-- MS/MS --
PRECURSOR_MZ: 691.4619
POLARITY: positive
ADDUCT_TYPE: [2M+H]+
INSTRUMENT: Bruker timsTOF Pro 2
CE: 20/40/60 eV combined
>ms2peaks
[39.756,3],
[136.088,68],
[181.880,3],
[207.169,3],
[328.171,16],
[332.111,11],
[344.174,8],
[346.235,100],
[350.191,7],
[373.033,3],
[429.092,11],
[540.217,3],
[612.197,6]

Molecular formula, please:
C17H27N7O
Fragment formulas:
346.235 C17H28N7O+, 136.088 C7H10N3+
Enter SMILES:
c1(=O)[nH]nc(CC2CCCCC2NCc2cnc(N(C)C)nc2)n1C
